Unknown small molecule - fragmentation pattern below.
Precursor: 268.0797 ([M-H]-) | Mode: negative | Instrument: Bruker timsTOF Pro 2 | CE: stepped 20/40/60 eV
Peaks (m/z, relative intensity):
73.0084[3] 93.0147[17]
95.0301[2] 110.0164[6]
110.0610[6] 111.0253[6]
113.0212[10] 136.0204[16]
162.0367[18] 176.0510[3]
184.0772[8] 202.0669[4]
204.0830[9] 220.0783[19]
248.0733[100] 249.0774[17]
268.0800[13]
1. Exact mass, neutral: 269.0863
2. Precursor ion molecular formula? C13H12F2NO3-
3. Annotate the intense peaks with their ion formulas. 248.0733 C13H11FNO3-, 220.0783 C12H11FNO2-, 204.0830 C12H11FNO-, 184.0772 C12H10NO-, 136.0204 C7H3FNO-, 113.0212 C6H3F2-, 110.0610 C6H8NO-, 93.0147 C6H2F-
4. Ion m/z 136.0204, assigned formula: C7H3FNO-
5. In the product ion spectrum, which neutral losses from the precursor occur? FH (hydrogen fluoride) to 248.0733
6. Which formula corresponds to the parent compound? C13H13F2NO3
7. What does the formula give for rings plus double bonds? 7
8. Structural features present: carboxylic acid; amide; benzene ring; pyrrolidine; aryl fluoride
9. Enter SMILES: O=C(O)C1(C)CCCN1C(=O)c1ccc(F)cc1F
